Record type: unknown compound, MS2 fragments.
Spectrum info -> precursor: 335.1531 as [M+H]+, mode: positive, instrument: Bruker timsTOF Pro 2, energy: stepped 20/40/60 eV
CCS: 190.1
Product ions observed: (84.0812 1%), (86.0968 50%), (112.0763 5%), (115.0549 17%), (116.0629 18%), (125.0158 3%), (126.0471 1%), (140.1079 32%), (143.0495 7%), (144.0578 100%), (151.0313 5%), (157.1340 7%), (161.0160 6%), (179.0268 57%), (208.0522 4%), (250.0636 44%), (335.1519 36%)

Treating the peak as [M+H]+ leaves a neutral of 335.1531 - 1.0073 = 334.1458 Da.
Accurate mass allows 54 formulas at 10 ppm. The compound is C18H23ClN2O2 (+3.0 ppm, 8 rings plus double bonds).
Assign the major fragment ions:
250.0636 C13H13ClNO2+, loss of piperidine (C5H11N)
179.0268 C10H8ClO+, loss of C8H16N2O
161.0160 C10H6Cl+, loss of C8H18N2O2
157.1340 C8H17N2O+, loss of C10H7ClO
143.0495 C10H7O+, loss of C8H17ClN2O
140.1079 C8H14NO+, loss of C10H10ClNO
116.0629 C9H8+, loss of C9H16ClN2O2
115.0549 C9H7+, loss of C9H17ClN2O2
86.0968 C5H12N+, loss of C13H12ClNO2
Record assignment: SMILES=O=C(NCCC(=O)N1CCCCC1)C1CC1c1cccc(Cl)c1; formula=C18H23ClN2O2
